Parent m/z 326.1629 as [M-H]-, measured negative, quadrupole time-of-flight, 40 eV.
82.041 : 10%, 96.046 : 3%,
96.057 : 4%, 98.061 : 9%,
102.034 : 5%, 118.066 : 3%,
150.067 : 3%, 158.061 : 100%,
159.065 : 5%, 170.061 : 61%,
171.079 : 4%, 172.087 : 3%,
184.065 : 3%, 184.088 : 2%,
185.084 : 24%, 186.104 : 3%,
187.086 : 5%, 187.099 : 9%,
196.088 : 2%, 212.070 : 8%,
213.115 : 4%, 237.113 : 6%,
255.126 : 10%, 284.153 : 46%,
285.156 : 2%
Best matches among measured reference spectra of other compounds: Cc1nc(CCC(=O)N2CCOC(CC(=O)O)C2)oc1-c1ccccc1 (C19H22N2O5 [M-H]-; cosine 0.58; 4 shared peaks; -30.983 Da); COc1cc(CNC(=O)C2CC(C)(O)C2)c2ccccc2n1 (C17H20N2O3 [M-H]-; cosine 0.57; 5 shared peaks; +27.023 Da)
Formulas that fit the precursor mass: C9H23ClFN9O (+1.1 ppm), C17H21N5O2 (+2.0 ppm), C12H27FN3O4P (-6.6 ppm); 30 CHNOPSFCl formulas within 10 ppm
Empirical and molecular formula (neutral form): C17H21N5O2
Structural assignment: CC(=O)N1CC(C(=O)NC(c2ccccc2)c2nnc(C)n2C)C1
Name: 1-acetyl-N-[(4,5-dimethyl-4H-1,2,4-triazol-3-yl)(phenyl)methyl]azetidine-3-carboxamide
